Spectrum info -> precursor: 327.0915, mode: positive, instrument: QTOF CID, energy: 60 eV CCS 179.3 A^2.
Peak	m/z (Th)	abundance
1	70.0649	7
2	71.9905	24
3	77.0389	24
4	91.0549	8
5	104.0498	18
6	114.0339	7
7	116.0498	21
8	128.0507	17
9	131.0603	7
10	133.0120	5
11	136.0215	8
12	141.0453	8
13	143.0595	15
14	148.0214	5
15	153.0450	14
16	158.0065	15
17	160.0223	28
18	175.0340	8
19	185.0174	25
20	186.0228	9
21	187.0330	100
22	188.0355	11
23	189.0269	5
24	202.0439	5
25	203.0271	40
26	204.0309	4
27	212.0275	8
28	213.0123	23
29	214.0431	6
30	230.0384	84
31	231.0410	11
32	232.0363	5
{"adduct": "[M+H]+", "formula": "C16H14N4O2S", "groups": "amide, benzene ring, pyrimidine", "name": "2-{7-oxo-3-phenyl-6H,7H-[1,2]thiazolo[4,5-d]pyrimidin-6-yl}-N-(prop-2-en-1-yl)acetamide", "smiles": "C=CCNC(=O)Cn1cnc2c(-c3ccccc3)nsc2c1=O"}
